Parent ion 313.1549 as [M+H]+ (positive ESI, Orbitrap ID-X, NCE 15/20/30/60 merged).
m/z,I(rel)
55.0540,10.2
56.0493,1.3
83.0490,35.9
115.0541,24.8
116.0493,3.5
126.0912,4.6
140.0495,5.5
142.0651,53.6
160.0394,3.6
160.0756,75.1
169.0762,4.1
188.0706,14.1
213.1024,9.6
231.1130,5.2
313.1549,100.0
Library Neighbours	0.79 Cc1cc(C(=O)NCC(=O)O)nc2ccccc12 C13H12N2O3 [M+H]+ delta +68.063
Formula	C18H20N2O3
Smiles	Cc1cc(C(=O)N2CCOCC23CCOC3)nc2ccccc12
